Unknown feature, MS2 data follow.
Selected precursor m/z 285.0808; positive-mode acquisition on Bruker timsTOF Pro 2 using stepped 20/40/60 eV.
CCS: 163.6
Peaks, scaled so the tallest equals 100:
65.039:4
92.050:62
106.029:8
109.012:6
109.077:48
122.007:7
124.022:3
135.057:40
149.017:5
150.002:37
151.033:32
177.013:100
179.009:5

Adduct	[M+H]+
Formula	C14H12N4OS
Smiles	O=C(NCc1ccccn1)Nc1nc2ccccc2s1
